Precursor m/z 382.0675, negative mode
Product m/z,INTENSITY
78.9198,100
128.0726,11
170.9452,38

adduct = [M-H]-
neutral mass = 383.0732
formula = C17H22BrNO4
fragments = 170.9452 C6H4BrO-; 128.0726 C6H10NO2-; 78.9198 Br-
smiles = CC(C)C(Oc1ccccc1Br)C(=O)N1CCC(C(=O)O)CC1
instrument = Bruker timsTOF Pro 2
collision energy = 60 eV
ccs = 186.4
